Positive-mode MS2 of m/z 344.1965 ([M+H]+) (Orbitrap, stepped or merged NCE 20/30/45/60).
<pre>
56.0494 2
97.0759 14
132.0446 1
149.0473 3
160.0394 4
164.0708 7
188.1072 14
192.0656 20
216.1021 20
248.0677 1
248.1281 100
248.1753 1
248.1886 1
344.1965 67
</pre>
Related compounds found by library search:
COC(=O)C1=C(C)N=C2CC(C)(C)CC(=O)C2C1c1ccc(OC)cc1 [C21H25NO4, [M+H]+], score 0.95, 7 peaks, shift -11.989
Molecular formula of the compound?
C19H25N3O3
Identify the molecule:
methyl 4-(1,5-dimethyl-1H-pyrazol-4-yl)-2,7,7-trimethyl-5-oxo-1,4,5,6,7,8-hexahydro-3-quinolinecarboxylate
Which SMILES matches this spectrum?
COC(=O)C1=C(C)NC2=C(C(=O)CC(C)(C)C2)C1c1cnn(C)c1C
